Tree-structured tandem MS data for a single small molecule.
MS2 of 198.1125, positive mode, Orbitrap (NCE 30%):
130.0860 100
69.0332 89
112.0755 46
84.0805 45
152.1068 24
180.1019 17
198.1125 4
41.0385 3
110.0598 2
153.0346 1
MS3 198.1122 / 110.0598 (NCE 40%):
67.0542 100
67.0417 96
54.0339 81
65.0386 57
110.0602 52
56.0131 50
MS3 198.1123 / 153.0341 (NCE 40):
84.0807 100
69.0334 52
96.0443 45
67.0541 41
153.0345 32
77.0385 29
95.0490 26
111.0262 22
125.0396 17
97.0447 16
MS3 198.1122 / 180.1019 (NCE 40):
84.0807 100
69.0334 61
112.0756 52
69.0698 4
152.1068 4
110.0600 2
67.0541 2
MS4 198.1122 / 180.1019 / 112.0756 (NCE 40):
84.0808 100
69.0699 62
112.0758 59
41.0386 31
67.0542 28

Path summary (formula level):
C10H16NO3+, minus C4H8O2 gives C6H8NO+
C10H16NO3+, minus H2O gives C10H14NO2+, minus C4H4O gives C6H10NO+
adduct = [M+H]+
formula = C10H15NO3
smiles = C1CC1C(=O)N1CCCC(C(=O)O)C1
